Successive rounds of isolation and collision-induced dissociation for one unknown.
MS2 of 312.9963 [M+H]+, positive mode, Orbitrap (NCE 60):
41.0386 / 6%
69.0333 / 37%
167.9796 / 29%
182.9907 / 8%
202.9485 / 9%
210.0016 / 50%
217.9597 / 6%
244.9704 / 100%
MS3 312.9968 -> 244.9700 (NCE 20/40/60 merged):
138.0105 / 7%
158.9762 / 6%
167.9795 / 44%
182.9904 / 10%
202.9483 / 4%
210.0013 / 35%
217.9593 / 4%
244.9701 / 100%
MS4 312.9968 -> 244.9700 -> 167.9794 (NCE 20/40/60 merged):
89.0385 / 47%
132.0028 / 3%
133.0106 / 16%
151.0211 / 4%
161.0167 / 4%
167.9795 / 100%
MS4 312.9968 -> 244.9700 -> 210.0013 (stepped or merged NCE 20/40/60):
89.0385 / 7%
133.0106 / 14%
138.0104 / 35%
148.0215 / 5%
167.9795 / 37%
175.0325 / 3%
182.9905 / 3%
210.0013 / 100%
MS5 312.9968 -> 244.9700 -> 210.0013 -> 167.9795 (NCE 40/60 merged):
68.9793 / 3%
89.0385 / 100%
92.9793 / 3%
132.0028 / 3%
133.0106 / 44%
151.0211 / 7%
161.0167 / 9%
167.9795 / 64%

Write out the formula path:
C13H11Cl2N2OS+ -(C4H4O)-> C9H7Cl2N2S+ -(Cl)-> C9H7ClN2S+ -(CH2N2)-> C8H5ClS+
1. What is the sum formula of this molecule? C13H10Cl2N2OS
2. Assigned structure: O=C(Nc1nc(-c2ccc(Cl)c(Cl)c2)cs1)C1CC1
